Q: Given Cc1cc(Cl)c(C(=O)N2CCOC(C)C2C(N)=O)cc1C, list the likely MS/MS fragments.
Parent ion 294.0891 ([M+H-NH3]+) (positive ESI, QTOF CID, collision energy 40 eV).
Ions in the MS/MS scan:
Intense: 167.0269
Moderate: 103.0548 / 139.0314
